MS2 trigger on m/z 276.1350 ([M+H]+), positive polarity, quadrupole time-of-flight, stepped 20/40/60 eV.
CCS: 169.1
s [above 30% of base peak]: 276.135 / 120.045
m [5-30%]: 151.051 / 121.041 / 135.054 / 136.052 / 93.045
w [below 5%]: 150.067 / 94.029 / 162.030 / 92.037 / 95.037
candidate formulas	C11H18FN3O4 (-1.5 ppm), C14H17N3O3 (+2.7 ppm), C11H21ClF3NO (+4.9 ppm), C8H19F2N3O5 (-5.6 ppm); 17 CHNOPSFCl formulas within 10 ppm
formula	C14H17N3O3
fragments	151.051 C7H7N2O2+; 136.052 C6H6N3O+; 121.041 C6H5N2O+; 120.045 C7H6NO+; 93.045 C5H5N2+
smiles	COCC1(Cc2nc(-c3ccncc3OC)no2)CC1
